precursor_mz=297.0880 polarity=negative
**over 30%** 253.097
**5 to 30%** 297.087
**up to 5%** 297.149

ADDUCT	[M-H]-
FORMULA	C16H14N2O4
FRAGMENTS	253.097 C15H13N2O2-
CLASS	Benzopyrans / 1-benzopyrans
GROUPS	carboxylic acid; benzene ring; pyridine
NAME	amlexanox
SMILES	CC(C)c1ccc2oc3nc(N)c(C(=O)O)cc3c(=O)c2c1
INSTRUMENT	Orbitrap ID-X
COLLISION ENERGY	NCE 20
